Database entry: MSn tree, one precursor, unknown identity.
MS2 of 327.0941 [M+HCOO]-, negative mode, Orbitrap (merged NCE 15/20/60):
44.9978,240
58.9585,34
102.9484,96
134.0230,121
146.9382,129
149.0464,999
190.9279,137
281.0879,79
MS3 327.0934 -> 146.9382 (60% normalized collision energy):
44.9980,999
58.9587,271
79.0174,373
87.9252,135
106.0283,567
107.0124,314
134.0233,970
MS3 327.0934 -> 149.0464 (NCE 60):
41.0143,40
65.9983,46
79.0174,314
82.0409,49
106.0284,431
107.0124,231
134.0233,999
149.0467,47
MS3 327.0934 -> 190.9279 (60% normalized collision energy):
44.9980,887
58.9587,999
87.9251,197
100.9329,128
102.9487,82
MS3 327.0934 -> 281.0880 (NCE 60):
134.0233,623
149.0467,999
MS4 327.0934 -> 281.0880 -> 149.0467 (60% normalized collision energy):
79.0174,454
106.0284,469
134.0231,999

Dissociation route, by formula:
C12H15N4O7- -(C6H10O6)-> C6H5N4O-
C12H15N4O7- -(CH2O2)-> C11H13N4O5- -(C5H8O4)-> C6H5N4O-
{"formula": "C11H14N4O5", "class": "Purine nucleosides", "smiles": "Cn1cnc2c(ncn2C2OC(CO)C(O)C2O)c1=O", "name": "1-Methylinosine"}
